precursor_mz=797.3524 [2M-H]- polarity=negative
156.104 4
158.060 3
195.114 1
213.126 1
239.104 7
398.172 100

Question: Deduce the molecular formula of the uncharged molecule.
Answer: C21H25N3O5
Question: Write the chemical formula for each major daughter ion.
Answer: 398.172 C21H24N3O5-; 156.104 C8H14NO2-
Question: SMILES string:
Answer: O=C(O)CCC1CCCN(C(=O)Cn2c(=O)ccn(Cc3ccccc3)c2=O)C1
Question: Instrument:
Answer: Bruker timsTOF Pro 2
Question: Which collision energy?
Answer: 60 eV
Question: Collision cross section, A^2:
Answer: 272.5
